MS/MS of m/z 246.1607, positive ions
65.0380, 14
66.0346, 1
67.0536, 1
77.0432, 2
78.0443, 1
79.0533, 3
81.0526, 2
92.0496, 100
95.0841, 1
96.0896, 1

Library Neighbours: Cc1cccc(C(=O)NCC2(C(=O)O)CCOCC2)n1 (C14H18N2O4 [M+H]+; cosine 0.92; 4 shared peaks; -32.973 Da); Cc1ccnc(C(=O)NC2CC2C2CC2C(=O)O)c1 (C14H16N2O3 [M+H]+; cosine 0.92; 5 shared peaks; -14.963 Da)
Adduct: [M+H-H2O]+
Candidate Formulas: C7H21N9S (-0.3 ppm), C14H21N3O2 (+2.3 ppm), C12H26NO3P (-4.0 ppm), C9H22ClN7 (+5.6 ppm), C7H18FN9O (+8.2 ppm); 7 CHNOPSFCl formulas within 10 ppm
Formula: C14H21N3O2
Rdbe: 6
Smiles: O=C(NCc1ccccn1)NCC1(O)CCCCC1
Name: 3-[(1-hydroxycyclohexyl)methyl]-1-[(pyridin-2-yl)methyl]urea
Instrument: Bruker timsTOF Pro 2
Collision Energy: 60 eV
Ccs: 156.5
